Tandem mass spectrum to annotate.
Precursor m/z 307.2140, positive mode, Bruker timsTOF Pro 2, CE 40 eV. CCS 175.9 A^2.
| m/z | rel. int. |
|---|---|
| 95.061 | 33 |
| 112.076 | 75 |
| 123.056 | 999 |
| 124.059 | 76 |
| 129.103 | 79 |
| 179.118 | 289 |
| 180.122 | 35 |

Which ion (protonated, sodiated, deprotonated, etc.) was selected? [M+H]+. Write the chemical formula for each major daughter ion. 179.118 C10H15N2O+, 129.103 C6H13N2O+, 123.056 C6H7N2O+, 112.076 C6H10NO+, 95.061 C5H7N2+. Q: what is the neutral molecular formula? C16H26N4O2. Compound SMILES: CCc1c(C(=O)N2CC(C)C(C(N)=O)C2)cnn1CC(C)C.
